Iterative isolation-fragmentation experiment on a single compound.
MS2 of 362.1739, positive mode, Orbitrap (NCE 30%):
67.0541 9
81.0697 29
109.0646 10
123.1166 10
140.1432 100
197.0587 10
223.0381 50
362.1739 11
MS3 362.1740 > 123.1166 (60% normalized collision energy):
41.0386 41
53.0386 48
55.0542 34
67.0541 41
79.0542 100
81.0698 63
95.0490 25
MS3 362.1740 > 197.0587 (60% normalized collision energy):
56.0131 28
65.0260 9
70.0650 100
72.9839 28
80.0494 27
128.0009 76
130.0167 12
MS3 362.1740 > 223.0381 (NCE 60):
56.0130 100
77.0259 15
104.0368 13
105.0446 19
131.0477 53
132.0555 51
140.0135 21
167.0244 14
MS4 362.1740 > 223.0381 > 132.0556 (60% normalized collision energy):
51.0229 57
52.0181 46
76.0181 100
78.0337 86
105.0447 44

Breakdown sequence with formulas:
C18H25ClN5O+ -(C9H10ClN5O)-> C9H15+
C18H25ClN5O+ -(C10H15NO)-> C8H10ClN4+
C18H25ClN5O+ -(C9H17N)-> C9H8ClN4O+ -(C2H2ClNO)-> C7H6N3+
State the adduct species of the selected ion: [M+H]+. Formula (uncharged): C18H24ClN5O. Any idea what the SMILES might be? C1CCC(C2CN(C(=O)NCCc3cnc4c(Cl)cnn4c3)C2)CC1.
